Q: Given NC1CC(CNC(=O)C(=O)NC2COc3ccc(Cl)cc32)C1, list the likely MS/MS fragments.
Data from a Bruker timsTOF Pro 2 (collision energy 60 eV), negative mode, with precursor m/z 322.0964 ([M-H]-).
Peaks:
{"mz": [110.9985, 126.9950, 140.0036, 141.0097, 150.9944, 153.0110, 168.0220, 200.0723], "rel_int": [2, 100, 8, 6, 2, 5, 13, 2], "annotation": ["", "C6H4ClO-", "", "", "C8H4ClO-", "C8H6ClO-", "C8H7ClNO-", ""]}
